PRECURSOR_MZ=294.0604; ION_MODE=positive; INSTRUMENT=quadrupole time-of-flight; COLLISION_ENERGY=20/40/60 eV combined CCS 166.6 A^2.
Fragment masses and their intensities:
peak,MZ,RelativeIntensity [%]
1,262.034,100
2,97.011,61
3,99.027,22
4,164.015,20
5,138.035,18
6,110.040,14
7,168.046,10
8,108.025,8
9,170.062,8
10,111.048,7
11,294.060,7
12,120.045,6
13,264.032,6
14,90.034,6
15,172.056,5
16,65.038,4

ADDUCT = [M+H]+
NEUTRAL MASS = 293.0522
PRECURSOR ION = C14H13FNO3S+
FORMULA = C14H12FNO3S
SMILES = s1cccc1CC(=O)Nc1cc(C(=O)OC)ccc1F
